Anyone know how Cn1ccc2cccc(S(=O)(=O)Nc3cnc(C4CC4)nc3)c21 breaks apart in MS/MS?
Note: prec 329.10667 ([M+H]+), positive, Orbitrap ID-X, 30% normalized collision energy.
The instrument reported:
**≤ 5 %** 171.09187	150.03719 [C8H8NS+]	109.07608	109.06346 [C5H7N3+]
**5–30 %** 329.10681 [C16H17N4O2S+]	194.02713 [C9H8NO2S+]	146.06014	134.07135 [C7H8N3+]	131.07303 [C9H9N+]	130.06517 [C9H8N+]	108.06820 [C6H8N2+]	107.06039 [C6H7N2+]
**> 30 %** 198.03328 [C7H8N3O2S+]	148.07570	135.07912 [C7H9N3+]
